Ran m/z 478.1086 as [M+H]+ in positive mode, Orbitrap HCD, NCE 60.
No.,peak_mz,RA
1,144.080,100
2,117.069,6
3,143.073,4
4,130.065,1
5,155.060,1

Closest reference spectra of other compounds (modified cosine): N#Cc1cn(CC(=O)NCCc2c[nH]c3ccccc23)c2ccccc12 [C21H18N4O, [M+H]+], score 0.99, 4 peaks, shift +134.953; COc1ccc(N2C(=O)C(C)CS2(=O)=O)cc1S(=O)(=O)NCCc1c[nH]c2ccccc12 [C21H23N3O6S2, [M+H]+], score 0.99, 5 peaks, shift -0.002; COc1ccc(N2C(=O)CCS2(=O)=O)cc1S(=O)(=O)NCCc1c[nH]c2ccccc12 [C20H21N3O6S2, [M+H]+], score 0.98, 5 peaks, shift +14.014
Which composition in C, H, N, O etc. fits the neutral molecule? C21H23N3O6S2
Resolved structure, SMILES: CCOc1ccc(N2C(=O)CCS2(=O)=O)cc1S(=O)(=O)NCCc1c[nH]c2ccccc12
